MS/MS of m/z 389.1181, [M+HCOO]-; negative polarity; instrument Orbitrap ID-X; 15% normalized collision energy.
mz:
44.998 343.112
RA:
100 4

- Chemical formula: C18H20N2O3S
- Give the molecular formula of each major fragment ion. 343.112 C18H19N2O3S-
- What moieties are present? amide; furan; thiophene
- Structure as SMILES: Cc1noc(C)c1CCC(=O)NCC(c1ccsc1)c1ccco1
